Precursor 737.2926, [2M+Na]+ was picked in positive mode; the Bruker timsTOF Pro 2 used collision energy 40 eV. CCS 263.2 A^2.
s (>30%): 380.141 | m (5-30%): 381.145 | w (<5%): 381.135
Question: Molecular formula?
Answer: C19H23N3O2S
Question: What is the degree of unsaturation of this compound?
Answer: 10
